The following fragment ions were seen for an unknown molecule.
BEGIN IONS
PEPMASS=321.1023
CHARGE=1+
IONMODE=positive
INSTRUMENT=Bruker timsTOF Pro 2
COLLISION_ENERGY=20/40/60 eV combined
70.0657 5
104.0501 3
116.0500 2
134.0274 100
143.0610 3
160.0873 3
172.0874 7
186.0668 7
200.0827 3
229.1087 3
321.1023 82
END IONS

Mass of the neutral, [M+H]+ basis: 321.1023 - 1.0073 = 320.0950 Da
Formula: C14H16N4O3S, +2.2 ppm, RDBE 9 (one of 75 candidates at 10 ppm).
Fragment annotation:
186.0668 C10H8N3O+, loss of C4H9NO2S
172.0874 C10H10N3+, loss of C4H7NO3S
160.0873 C9H10N3+, loss of C5H7NO3S
143.0610 C9H7N2+, loss of C5H10N2O3S
134.0274 C4H8NO2S+, loss of C10H9N3O
70.0657 C4H8N+, loss of C10H9N3O3S
Structural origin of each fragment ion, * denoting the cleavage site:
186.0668 *C(=O)Nc1cnn(-c2ccccc2)c1
160.0873 *Nc1cnn(-c2ccccc2)c1
143.0610 *c1cnn(-c2ccccc2)c1
134.0274 *CN1CCCS1(=O)=O
With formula C14H16N4O3S, the structure that explains the spectrum is O=C(CN1CCCS1(=O)=O)Nc1cnn(-c2ccccc2)c1.
